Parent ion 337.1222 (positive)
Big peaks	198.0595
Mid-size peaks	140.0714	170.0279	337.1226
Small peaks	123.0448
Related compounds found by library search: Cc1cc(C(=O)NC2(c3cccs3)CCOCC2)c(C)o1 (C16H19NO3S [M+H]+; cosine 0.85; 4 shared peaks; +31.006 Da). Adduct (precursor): [M+H]+. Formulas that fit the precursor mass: C16H26ClFS2 (+0.2 ppm), C15H18FN4O2P (-0.6 ppm), C16H20N2O4S (+1.6 ppm), C12H24F3O3PS (+4.0 ppm); 77 CHNOPSFCl formulas within 10 ppm. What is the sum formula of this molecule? C16H20N2O4S. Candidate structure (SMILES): c1(C(=O)OCC)sc(C(C)NC(=O)c2ccc(CC)o2)nc1C. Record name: ethyl 2-{1-[(5-ethylfuran-2-yl)formamido]ethyl}-4-methyl-1,3-thiazole-5-carboxylate. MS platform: Bruker timsTOF Pro 2. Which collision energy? 20 eV. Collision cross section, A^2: 182.8.
